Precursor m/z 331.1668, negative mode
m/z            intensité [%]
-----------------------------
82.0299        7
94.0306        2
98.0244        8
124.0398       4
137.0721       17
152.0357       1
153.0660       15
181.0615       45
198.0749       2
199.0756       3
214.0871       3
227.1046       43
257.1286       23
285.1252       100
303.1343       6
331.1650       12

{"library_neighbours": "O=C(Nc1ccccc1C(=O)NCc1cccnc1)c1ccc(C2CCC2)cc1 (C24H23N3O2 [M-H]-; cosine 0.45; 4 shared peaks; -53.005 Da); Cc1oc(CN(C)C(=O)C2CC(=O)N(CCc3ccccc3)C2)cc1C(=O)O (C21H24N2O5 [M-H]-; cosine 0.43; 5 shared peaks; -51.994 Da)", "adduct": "[M-H]-", "formula": "C18H24N2O4", "smiles": "CCOC(=O)C(C)NC(=O)C1CC(=O)N(CCc2ccccc2)C1", "instrument": "Bruker timsTOF Pro 2", "collision_energy": "20/40/60 eV combined", "ccs": "184.9"}
